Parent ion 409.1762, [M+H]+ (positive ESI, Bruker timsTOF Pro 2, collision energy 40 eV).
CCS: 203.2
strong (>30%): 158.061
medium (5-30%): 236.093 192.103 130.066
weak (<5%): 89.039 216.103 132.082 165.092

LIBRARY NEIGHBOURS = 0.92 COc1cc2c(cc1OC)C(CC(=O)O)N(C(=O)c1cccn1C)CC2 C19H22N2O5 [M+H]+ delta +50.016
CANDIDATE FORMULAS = C23H24N2O5 (+1.0 ppm), C24H25FN2OS (+4.3 ppm), C16H29FN4O3S2 (+5.9 ppm); 145 CHNOPSFCl formulas within 10 ppm
FORMULA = C23H24N2O5
PRECURSOR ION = C23H25N2O5+
FRAGMENTS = 236.093 C12H14NO4+, 192.103 C11H14NO2+, 158.061 C10H8NO+
SMILES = c1c(C(=O)N2CCc3cc(OC)c(OC)cc3C2CC(=O)O)n(C)c2ccccc12
